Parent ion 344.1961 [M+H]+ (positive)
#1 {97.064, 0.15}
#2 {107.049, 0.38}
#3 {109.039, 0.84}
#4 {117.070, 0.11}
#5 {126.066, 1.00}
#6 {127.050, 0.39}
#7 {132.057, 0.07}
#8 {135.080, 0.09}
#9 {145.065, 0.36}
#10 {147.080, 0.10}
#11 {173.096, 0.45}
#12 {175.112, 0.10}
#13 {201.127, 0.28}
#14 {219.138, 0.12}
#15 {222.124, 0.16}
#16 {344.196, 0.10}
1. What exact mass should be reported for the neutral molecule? 343.1896
2. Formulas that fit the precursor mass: C11H29N5O5S (-0.3 ppm), C14H25F4N3O2 (+1.6 ppm), C19H25N3O3 (-2.2 ppm), C11H27ClFN7O2 (-3.1 ppm), C17H24F3N3O (+4.9 ppm); 20 CHNOPSFCl formulas within 5 ppm
3. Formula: C19H25N3O3
4. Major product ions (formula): 173.096 C12H13O+; 145.065 C10H9O+; 126.066 C5H8N3O+; 109.039 C5H5N2O+; 107.049 C7H7O+
5. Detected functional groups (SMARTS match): amide; benzene ring; pyrazole
6. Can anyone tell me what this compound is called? N-{[4-(4-ethoxyphenyl)oxan-4-yl]methyl}-1-methyl-1H-pyrazole-3-carboxamide
7. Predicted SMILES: CCOc1ccc(C2(CNC(=O)c3ccn(C)n3)CCOCC2)cc1
8. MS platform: Orbitrap ID-X
9. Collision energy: merged NCE 20/30/60
